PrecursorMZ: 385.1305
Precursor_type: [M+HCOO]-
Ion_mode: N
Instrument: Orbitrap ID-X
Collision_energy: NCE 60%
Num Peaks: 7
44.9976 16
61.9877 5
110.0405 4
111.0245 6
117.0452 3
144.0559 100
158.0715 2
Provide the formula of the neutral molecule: C18H17FN4O2. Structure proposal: O=C(COc1ccc(F)cc1)NCCn1cc(-c2ccncc2)cn1.
